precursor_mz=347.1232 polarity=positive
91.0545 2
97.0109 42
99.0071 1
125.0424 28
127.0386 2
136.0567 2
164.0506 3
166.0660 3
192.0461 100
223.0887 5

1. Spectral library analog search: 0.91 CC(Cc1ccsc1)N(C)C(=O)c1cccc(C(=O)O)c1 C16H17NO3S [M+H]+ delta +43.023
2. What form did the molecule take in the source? [M+H]+
3. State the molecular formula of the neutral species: C18H19FN2O2S
4. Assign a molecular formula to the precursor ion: C18H20FN2O2S+
5. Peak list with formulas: 223.0887 C11H12FN2O2+, 192.0461 C10H7FNO2+, 164.0506 C9H7FNO+, 125.0424 C7H9S+, 97.0109 C5H5S+
6. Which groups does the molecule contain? amide; lactam; benzene ring; thiophene; aryl fluoride
7. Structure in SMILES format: O=C(c1cc2c(cc1F)NC(=O)CC2)N(C)C(C)Cc1cccs1
8. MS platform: Bruker timsTOF Pro 2
9. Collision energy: 40 eV
10. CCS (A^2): 177.9
